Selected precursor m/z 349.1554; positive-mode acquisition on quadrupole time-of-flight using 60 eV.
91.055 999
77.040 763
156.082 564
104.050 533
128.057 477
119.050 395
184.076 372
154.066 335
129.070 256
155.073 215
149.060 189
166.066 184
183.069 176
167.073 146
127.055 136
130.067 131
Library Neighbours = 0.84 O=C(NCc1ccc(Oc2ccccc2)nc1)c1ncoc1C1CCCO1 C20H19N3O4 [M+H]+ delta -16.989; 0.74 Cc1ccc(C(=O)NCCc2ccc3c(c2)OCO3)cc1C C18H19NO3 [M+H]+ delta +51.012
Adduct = [M+H]+
Candidate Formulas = C21H20N2O3 (+2.1 ppm), C18H27ClF2S (-2.5 ppm), C17H26ClFO4 (-6.4 ppm), C15H25ClN2O5 (+8.4 ppm); 69 CHNOPSFCl formulas within 10 ppm
Formula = C21H20N2O3
Fragments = 156.082 C11H10N+; 91.055 C7H7+; 77.040 C6H5+
Diagnostic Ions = 91.055 = benzyl/tropylium, 77.040 = phenyl
Smiles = COCc1ccccc1C(=O)NCc1ccc(Oc2ccccc2)nc1
